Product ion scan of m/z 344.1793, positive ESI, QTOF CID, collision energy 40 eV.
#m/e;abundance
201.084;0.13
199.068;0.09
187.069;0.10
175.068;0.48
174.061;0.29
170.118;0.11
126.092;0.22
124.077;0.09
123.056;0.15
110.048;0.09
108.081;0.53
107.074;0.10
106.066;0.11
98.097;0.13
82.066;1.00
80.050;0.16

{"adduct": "[M+H]+", "formula": "C16H23F2N3O3", "smiles": "CCON1CCC(CC(=O)Nc2cccc(OCC(F)F)n2)CC1", "name": "N-[6-(2,2-difluoroethoxy)pyridin-2-yl]-2-(1-ethoxypiperidin-4-yl)acetamide"}
